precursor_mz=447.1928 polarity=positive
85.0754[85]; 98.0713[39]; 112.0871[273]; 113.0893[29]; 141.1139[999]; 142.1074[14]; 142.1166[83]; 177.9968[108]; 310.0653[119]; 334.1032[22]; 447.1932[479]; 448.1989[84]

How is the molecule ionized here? [M+Na]+. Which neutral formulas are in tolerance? C17H28F4N6S (+0.8 ppm), C21H32N2O5S (+0.9 ppm), C14H30ClFN10S (-2.9 ppm), C17H25F5N6O (+6.1 ppm); 121 CHNOPSFCl formulas within 10 ppm. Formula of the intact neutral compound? C21H32N2O5S. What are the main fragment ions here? 141.1139 C8H15NO+, 112.0871 C7H12O+, 98.0713 C6H10O+. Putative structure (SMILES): CC(C)CC(NC(=O)CCc1ccc(S(=O)(=O)N2CCCCCC2)cc1)C(=O)O. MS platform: Bruker timsTOF Pro 2. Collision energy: 20/40/60 eV combined. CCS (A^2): 207.1.
